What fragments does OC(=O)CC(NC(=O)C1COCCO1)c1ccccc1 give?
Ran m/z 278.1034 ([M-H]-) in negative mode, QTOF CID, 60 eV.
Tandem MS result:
mass_to_charge <- c(68.998, 86.023, 130.051)
ab <- c(153, 999, 563)
CCS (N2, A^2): 181.1
